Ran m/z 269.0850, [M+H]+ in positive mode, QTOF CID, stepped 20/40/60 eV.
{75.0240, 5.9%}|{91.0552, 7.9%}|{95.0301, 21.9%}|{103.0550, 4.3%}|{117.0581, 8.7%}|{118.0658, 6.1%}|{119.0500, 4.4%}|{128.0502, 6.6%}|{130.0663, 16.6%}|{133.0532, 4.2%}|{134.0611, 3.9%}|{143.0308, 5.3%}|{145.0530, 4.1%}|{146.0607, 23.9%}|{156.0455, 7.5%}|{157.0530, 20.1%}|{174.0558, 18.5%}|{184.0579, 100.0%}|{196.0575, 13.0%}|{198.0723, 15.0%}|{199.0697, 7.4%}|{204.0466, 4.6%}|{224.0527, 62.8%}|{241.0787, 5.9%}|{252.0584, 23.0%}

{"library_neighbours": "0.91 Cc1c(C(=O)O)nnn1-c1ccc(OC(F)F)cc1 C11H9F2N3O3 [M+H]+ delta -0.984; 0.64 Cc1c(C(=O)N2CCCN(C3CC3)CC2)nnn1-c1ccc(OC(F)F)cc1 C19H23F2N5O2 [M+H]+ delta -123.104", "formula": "C11H10F2N4O2", "smiles": "Cc1c(C(N)=O)nnn1-c1ccc(OC(F)F)cc1"}
